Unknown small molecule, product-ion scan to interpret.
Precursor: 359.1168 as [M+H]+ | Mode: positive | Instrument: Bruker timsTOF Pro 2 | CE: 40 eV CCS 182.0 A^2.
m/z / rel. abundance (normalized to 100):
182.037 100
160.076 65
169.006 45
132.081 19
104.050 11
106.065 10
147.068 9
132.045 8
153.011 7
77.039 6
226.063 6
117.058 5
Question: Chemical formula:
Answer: C19H19ClN2O3
Question: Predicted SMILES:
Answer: CN(Cc1c(Cl)cccc1C(=O)O)C1CCN(c2ccccc2)C1=O
